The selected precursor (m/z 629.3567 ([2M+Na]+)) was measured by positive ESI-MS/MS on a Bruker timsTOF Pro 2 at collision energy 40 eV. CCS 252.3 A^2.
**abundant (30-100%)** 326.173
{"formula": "C18H25NO3"}
